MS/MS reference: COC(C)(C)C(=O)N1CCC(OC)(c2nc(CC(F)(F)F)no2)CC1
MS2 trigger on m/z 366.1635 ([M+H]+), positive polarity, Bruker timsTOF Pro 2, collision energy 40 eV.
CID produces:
m/z & I & ion \\
73.0658 & 15 & C4H9O+ \\
80.0505 & 3 &  \\
112.0764 & 3 & C6H10NO+ \\
140.1080 & 4 & C8H14NO+ \\
150.0923 & 3 &  \\
154.1236 & 2 & C9H16NO+ \\
205.0595 & 23 & C8H8F3N2O+ \\
232.0704 & 26 & C9H9F3N3O+ \\
234.0855 & 18 & C9H11F3N3O+ \\
245.0898 & 3 &  \\
274.1168 & 5 & C12H15F3N3O+ \\
306.1430 & 100 & C13H19F3N3O2+ \\
